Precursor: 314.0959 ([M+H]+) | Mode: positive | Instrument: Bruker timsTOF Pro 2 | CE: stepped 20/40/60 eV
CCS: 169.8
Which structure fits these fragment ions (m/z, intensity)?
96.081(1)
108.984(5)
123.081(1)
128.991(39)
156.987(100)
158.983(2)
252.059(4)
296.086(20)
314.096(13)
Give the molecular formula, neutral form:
C15H17ClFNO3
Structure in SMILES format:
O=C(O)CC1CCCN(C(=O)c2cc(F)cc(Cl)c2)CC1
